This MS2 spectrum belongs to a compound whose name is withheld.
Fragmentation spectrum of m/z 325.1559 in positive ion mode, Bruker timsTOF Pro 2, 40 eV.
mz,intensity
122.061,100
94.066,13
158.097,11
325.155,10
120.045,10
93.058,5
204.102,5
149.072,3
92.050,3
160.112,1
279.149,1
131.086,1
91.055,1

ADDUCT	[M+H]+
PRECURSOR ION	C19H21N2O3+
FRAGMENTS	158.097 C11H12N+; 122.061 C7H8NO+; 94.066 C6H8N+
FORMULA	C19H20N2O3
SMILES	Cc1ccc(C(=O)N2CCC(C(=O)O)(c3ccccc3)CC2)cn1
